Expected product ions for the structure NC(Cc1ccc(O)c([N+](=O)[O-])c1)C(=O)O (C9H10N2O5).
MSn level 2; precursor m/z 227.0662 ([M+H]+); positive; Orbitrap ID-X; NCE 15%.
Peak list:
strong (>30%): 181.0609 [C8H9N2O3+]
medium (5-30%): 210.0400 [C9H8NO5+] 227.0665 [C9H11N2O5+]
weak (<5%): 168.0292
